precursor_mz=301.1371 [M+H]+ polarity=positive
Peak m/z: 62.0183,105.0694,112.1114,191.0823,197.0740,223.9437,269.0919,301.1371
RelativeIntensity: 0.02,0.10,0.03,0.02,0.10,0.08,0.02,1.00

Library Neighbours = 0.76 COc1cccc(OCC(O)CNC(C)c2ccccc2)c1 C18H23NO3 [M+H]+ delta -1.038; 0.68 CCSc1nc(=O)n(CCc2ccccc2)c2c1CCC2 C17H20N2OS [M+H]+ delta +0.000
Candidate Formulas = C17H20N2OS (+0.6 ppm), C14H18F2N2O3 (+4.2 ppm), C15H25O2PS (-4.9 ppm); 18 CHNOPSFCl formulas within 5 ppm
Formula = C17H20N2OS
Precursor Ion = C17H21N2OS+
Smiles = Cc1nc(-c2ccc(C(=O)NC3CCCCC3)cc2)cs1
Instrument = Orbitrap ID-X
Collision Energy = NCE 20%
